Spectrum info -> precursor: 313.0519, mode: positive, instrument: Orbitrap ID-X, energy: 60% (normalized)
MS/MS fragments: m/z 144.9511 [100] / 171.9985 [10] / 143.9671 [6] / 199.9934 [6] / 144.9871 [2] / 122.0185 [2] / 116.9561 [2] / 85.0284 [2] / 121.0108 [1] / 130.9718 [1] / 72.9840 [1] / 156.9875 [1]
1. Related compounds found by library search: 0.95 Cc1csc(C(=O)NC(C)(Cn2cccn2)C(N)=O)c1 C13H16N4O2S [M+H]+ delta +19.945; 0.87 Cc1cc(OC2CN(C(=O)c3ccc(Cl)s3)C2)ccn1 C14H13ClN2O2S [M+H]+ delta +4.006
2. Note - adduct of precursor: [M+H]+
3. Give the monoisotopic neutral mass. 312.0448
4. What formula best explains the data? C12H13ClN4O2S
5. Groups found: amide, thiophene, pyrazole, aryl chloride
6. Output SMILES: CC(Cn1cccn1)(NC(=O)c1cscc1Cl)C(N)=O
7. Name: 2-[(4-chlorothiophen-3-yl)formamido]-2-methyl-3-(1H-pyrazol-1-yl)propanamide
